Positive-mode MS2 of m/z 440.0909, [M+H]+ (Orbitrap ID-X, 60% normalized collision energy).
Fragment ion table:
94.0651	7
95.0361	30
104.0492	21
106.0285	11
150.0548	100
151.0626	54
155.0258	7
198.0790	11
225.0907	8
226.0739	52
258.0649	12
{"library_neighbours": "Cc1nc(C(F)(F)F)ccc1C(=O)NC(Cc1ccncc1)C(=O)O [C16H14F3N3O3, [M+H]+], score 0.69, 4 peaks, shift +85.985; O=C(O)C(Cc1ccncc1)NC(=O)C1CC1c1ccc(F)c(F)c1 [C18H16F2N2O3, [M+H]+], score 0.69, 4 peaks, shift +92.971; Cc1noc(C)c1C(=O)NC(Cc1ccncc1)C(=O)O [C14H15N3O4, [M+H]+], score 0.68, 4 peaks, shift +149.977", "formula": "C21H17N3O6S", "precursor_ion": "C21H18N3O6S+", "groups": "lactam, aniline nitrogen, sulfonamide, benzene ring, pyridine", "smiles": "CN1C(=O)c2cc(S(=O)(=O)Nc3ccc4c(c3)OCCO4)ccc2Oc2cccnc21"}
